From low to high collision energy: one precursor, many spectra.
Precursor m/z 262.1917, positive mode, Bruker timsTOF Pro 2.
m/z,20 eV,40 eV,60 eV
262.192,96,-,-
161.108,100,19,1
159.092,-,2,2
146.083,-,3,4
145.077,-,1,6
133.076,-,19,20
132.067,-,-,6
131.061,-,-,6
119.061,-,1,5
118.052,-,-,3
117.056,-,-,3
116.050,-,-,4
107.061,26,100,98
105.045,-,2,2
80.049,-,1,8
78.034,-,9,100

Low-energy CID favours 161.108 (C10H13N2+), whereas high-energy CID favours 78.034 (C5H4N+).
- Ionization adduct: [M+H]+
- Based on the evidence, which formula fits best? C15H23N3O
- Compound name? (1R,3S)-3-{[1-(pyridin-2-yl)piperidin-4-yl]amino}cyclopentan-1-ol
- Translate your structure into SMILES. OC1CCC(NC2CCN(c3ccccn3)CC2)C1
